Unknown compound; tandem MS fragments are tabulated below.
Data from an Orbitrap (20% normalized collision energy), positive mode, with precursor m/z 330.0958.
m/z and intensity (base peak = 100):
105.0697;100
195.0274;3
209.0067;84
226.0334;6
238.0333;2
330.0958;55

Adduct [M+H]+ -> M = 330.0958 - 1.0073 = 329.0885 Da
Accurate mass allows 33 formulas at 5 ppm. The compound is C18H16FNO2S (-0.2 ppm, 11 rings plus double bonds).
Main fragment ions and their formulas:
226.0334 C10H9FNO2S+, loss of C8H8
209.0067 C10H6FO2S+, loss of C8H11N
105.0697 C8H9+, loss of C10H8FNO2S
Bond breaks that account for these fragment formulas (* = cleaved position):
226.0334 *NC(=O)c1sc2cccc(F)c2c1OC
209.0067 *C(=O)c1sc2cccc(F)c2c1OC
105.0697 *Cc1ccccc1C
So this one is 4-fluoro-3-methoxy-N-[(2-methylphenyl)methyl]-1-benzothiophene-2-carboxamide, C18H16FNO2S, with SMILES COc1c(C(=O)NCc2ccccc2C)sc2cccc(F)c12.
